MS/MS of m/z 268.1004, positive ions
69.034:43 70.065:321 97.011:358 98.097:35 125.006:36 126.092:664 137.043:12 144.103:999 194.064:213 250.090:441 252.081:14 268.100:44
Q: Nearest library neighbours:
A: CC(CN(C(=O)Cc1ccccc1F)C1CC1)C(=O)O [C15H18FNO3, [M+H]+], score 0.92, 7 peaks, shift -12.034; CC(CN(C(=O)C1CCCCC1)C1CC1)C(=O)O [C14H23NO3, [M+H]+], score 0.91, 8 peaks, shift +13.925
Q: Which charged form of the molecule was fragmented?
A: [M+H]+
Q: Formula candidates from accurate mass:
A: C13H17NO3S (+0.8 ppm), C10H18FNO4S (-3.5 ppm), C8H12F3N5O2 (-4.4 ppm); 19 CHNOPSFCl formulas within 10 ppm
Q: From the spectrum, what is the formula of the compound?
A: C13H17NO3S
Q: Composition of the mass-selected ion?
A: C13H18NO3S+
Q: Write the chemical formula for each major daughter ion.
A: 250.090 C13H16NO2S+, 144.103 C7H14NO2+, 126.092 C7H12NO+, 97.011 C5H5S+, 70.065 C4H8N+
Q: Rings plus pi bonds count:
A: 6
Q: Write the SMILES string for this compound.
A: CC(CN(C(=O)Cc1ccsc1)C1CC1)C(=O)O
Q: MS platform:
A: Bruker timsTOF Pro 2
Q: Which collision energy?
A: 20 eV
Q: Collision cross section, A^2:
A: 156.3
